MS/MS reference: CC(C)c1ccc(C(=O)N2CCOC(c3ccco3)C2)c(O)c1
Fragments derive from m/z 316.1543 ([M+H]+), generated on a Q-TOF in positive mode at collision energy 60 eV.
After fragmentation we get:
- 91.055:42% "C7H7+"
- 107.050:12% "C7H7O+"
- 115.055:19% "C9H7+"
- 119.050:46% "C8H7O+"
- 120.058:98% "C8H8O+"
- 144.058:11% "C10H8O+"
- 148.052:100% "C9H8O2+"
- 163.076:72% "C10H11O2+"
